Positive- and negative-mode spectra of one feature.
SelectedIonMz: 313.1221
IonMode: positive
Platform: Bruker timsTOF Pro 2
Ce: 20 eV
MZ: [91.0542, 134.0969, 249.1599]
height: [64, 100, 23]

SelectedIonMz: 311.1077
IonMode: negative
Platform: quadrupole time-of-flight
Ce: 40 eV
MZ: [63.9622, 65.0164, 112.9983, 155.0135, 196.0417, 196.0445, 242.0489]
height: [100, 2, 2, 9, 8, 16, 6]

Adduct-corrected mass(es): 312.1148 from 313.1221 as [M+H]+; 312.1150 from 311.1077 as [M-H]-.
Top-ranked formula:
C14H20N2O4S
Write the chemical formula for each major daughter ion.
from the [M-H]- precursor, 196.0445 C9H10NO2S-; 63.9622 O2S-
SMILES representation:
CC(NS(=O)(=O)Cc1ccccc1)C(=O)N1CCOCC1
